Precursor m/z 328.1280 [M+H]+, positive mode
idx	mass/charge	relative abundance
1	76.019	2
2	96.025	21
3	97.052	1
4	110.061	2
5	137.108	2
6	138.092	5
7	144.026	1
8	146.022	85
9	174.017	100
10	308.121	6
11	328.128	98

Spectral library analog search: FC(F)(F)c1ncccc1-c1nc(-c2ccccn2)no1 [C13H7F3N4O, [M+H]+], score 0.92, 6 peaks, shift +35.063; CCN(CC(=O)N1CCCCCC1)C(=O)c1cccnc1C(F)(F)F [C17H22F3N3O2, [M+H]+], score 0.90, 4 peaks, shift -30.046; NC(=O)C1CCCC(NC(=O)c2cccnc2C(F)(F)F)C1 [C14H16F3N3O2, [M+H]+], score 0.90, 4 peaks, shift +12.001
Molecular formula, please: C15H16F3N3O2
Major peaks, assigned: 308.121 C15H16F2N3O2+, 174.017 C7H3F3NO+, 146.022 C6H3F3N+
Functional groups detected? amide, lactam, pyridine, piperidine, trifluoromethyl
Give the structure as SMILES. FC(F)(F)c1ncccc1C(=O)N1CCCC2C(=O)N(C)CC21
Instrument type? Bruker timsTOF Pro 2
Energy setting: 20/40/60 eV combined
CCS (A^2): 167.2
